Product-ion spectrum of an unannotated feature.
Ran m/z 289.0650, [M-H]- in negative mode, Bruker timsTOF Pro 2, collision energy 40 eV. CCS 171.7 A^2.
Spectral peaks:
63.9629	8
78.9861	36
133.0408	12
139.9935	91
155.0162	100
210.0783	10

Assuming [M-H]-, what neutral mass results? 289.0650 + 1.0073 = 290.0723 Da.
Of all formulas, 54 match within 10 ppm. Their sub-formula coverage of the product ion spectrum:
C14H14N2O3S -0.8 ppm, 100%
C6H16ClFN6O2S -1.8 ppm, 100%
C10H18F3O2PS +1.9 ppm, 100%
C8H15N6O2PS +2.7 ppm, 100%
C11H15FN2O4S -4.8 ppm, 100%
Fragment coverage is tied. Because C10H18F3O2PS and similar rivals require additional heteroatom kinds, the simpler C14H14N2O3S is chosen (-0.8 ppm; RDBE 9).
Annotated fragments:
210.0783 C13H10N2O-, loss of CH3O2S
155.0162 C7H7O2S-, loss of C7H6N2O
139.9935 C6H4O2S-, loss of C8H9N2O
133.0408 C7H5N2O-, loss of C7H8O2S
78.9861 CH3O2S-, loss of C13H10N2O
63.9629 O2S-, loss of C14H13N2O
On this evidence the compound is 4-methanesulfonyl-N-(6-methylpyridin-2-yl)benzamide (C14H14N2O3S), SMILES Cc1cccc(NC(=O)c2ccc(S(C)(=O)=O)cc2)n1.
